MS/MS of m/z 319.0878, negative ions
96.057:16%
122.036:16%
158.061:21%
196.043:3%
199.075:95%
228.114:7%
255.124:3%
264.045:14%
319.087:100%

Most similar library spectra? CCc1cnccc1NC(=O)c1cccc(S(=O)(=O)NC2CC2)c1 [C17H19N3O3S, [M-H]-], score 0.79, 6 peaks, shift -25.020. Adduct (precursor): [M-H]-. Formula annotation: C14H16N4O3S. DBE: 9. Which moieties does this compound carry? amide; sulfonamide; benzene ring; pyrazole. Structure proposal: Cc1c[nH]nc1NC(=O)c1cccc(S(=O)(=O)NC2CC2)c1. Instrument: Bruker timsTOF Pro 2. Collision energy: 20 eV. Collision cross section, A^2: 174.5.
